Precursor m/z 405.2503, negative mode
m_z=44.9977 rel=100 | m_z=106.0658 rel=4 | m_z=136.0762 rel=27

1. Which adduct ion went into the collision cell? [M+HCOO]-
2. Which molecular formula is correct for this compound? C20H32N4O2
3. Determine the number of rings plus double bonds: 7
4. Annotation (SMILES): COCc1cccc(NC(=O)NC2CCN(C3CCN(C)CC3)CC2)c1
5. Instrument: Orbitrap ID-X
6. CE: NCE 60
